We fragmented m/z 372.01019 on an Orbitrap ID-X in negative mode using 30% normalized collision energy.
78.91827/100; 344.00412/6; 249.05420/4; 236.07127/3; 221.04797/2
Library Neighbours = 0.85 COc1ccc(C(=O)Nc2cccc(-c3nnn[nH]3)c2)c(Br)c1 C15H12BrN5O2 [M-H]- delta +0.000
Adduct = [M-H]-
Formula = C15H12BrN5O2
Fragments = 78.91827 Br-
Smiles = COc1ccc(Br)c(C(=O)Nc2cccc(-c3nn[nH]n3)c2)c1
Name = 2-bromo-5-methoxy-N-[3-(1H-1,2,3,4-tetrazol-5-yl)phenyl]benzamide
